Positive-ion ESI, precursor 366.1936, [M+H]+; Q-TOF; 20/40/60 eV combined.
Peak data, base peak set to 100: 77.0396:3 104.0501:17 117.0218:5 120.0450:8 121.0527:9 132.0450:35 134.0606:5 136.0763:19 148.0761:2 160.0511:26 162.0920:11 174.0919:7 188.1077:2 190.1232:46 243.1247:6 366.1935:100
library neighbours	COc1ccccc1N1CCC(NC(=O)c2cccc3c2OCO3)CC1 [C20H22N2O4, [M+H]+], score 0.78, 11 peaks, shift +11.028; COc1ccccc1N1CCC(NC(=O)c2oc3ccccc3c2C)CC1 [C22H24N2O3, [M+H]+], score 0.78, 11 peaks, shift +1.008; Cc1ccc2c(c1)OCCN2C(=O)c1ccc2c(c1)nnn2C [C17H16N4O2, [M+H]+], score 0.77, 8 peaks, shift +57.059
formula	C20H23N5O2
fragments	190.1232 C12H16NO+; 174.0919 C11H12NO+; 162.0920 C10H12NO+; 160.0511 C8H6N3O+; 136.0763 C8H10NO+; 132.0450 C8H6NO+; 120.0450 C7H6NO+; 104.0501 C7H6N+
diagnostic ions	77.0396 = phenyl
smiles	c1cccc(N2CCC(NC(=O)c3ccc4c(c3)nnn4C)CC2)c1OC
